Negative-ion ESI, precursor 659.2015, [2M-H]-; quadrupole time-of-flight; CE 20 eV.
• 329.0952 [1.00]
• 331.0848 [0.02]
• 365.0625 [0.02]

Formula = C17H18N2O3S
Precursor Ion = C34H35N4O6S2-
